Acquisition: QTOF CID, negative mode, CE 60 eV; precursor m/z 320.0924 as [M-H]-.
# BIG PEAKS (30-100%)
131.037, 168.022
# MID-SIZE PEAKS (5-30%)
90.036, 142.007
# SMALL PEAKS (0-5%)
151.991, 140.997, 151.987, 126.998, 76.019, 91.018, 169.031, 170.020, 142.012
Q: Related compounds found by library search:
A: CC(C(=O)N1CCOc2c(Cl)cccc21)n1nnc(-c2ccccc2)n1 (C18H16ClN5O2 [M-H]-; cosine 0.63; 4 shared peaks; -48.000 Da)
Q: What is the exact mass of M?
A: 321.0993
Q: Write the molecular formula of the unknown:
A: C14H16ClN5O2
Q: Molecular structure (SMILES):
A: CC(C)c1nnnn1CC(=O)N1CCOc2c(Cl)cccc21
